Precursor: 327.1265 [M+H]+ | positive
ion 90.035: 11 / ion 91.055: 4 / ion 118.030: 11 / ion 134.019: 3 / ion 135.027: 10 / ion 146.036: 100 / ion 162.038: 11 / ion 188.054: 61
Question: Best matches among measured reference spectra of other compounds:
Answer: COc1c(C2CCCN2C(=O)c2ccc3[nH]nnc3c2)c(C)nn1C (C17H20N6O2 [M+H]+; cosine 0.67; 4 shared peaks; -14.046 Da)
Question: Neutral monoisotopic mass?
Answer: 326.1179
Question: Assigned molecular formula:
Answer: C17H15FN4O2
Question: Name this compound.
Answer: 7-[3-(3-fluorophenoxy)pyrrolidine-1-carbonyl]-1H-1,2,3-benzotriazole
Question: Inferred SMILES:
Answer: c1ccc(OC2CCN(C(=O)c3cccc4nn[nH]c34)C2)cc1F
Question: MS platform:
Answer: Bruker timsTOF Pro 2
Question: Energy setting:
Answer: 40 eV
Question: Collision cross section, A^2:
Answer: 176.2
